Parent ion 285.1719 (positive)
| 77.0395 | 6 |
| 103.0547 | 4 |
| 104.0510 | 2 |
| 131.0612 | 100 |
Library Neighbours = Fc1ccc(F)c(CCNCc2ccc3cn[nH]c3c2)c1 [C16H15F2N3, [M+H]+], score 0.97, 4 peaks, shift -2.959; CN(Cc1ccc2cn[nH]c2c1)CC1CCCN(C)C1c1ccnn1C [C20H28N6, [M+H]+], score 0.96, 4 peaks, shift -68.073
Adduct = [M+H]+
Candidate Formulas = C16H20N4O (+3.2 ppm), C8H24N6O3S (+5.5 ppm), C15H24O5 (+7.9 ppm), C13H24N4OS (-8.7 ppm), C13H26F2O2S (+8.7 ppm); 16 CHNOPSFCl formulas within 10 ppm
Formula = C16H20N4O
Fragments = 131.0612 C8H7N2+; 103.0547 C8H7+; 77.0395 C6H5+
Groups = lactam; secondary amine; benzene ring; pyrazole
Smiles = N1C(=O)CCC(NCc2ccc3cn[nH]c3c2)C12CCC2
Instrument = Bruker timsTOF Pro 2
Collision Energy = 40 eV
Ccs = 169.3
